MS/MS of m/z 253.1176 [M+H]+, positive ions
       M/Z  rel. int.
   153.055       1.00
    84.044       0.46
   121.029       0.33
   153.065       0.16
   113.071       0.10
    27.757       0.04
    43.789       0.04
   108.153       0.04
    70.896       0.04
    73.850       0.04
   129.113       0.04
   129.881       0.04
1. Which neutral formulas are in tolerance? C10H18F2N2OS (-1.9 ppm), C12H16N2O4 (-2.7 ppm), C12H22ClFS (-4.6 ppm), C8H12N8O2 (+7.9 ppm); 16 CHNOPSFCl formulas within 10 ppm
2. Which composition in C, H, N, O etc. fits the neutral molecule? C12H16N2O4
3. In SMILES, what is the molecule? COC(=O)c1cc(CNC(=O)N2CCC2)oc1C
4. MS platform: Bruker timsTOF Pro 2
5. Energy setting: 20 eV
6. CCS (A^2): 206.2
